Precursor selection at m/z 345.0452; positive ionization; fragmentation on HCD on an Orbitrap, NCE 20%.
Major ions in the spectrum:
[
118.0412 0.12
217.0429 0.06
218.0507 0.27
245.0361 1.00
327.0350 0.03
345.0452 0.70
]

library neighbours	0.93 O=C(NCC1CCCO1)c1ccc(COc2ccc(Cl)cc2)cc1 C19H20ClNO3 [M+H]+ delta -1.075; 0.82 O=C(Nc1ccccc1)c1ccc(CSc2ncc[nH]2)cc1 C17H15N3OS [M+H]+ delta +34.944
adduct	[M+H]+
formula	C17H13ClN2O2S
fragments	327.0350 C17H12ClN2OS+; 245.0361 C14H10ClO2+; 218.0507 C11H10N2OS+; 217.0429 C11H9N2OS+
name	4-[(4-chlorophenoxy)methyl]-N-(1,3-thiazol-2-yl)benzamide
smiles	O=C(Nc1nccs1)c1ccc(COc2ccc(Cl)cc2)cc1
